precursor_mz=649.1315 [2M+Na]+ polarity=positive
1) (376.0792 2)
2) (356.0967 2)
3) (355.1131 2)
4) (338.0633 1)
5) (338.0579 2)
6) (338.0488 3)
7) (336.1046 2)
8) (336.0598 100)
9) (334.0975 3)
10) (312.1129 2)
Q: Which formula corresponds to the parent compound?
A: C13H13F2N3O2S
Q: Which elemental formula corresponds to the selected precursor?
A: C26H26F4N6NaO4S2+
Q: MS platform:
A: Bruker timsTOF Pro 2
Q: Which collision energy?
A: 20/40 eV combined
Q: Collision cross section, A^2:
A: 244.1
